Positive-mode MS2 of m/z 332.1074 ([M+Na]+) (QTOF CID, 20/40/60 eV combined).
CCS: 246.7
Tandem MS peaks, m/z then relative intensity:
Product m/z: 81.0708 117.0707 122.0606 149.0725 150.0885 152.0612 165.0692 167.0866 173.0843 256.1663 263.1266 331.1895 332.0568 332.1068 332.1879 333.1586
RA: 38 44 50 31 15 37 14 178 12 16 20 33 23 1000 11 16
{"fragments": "167.0866 C10H12FO+", "formula": "C16H17F2NO3", "smiles": "Cc1ccoc1C(=O)NCC(CO)Cc1ccc(F)c(F)c1"}
